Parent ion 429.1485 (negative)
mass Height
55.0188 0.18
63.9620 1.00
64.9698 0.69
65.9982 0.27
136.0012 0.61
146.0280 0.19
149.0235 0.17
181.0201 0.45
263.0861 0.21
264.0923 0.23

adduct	[M-H]-
formula	C22H26N2O5S
smiles	COc1ccc(C(=O)N2CCc3cc(S(=O)(=O)NC4CCCC4)ccc32)c(OC)c1
instrument	Orbitrap ID-X
collision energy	NCE 60%
